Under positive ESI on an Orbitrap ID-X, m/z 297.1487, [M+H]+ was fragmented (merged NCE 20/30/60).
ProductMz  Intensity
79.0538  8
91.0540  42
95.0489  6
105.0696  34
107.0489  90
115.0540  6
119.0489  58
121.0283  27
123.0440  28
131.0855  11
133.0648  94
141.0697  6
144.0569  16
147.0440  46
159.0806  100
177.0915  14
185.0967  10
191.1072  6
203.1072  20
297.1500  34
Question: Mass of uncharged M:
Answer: 296.1412
Question: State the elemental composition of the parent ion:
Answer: C19H21O3+
Question: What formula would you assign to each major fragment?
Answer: 159.0806 C11H11O+, 147.0440 C9H7O2+, 133.0648 C9H9O+, 119.0489 C8H7O+, 107.0489 C7H7O+
Question: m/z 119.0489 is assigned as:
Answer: C8H7O+
Question: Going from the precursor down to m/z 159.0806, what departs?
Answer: C8H10O2
Question: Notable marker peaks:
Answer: 147.0440 = coumaroyl acylium, 107.0489 = hydroxybenzyl, 91.0540 = benzyl/tropylium
Question: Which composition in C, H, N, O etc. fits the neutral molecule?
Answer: C19H20O3
Question: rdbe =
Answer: 10
Question: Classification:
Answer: Diarylheptanoids / Linear diarylheptanoids
Question: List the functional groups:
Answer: ketone; phenol; benzene ring
Question: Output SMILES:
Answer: O=C(C=Cc1ccc(O)cc1)CCCCc1ccc(O)cc1
Question: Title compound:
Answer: 1,7-Bis(4-hydroxyphenyl)hept-1-en-3-one
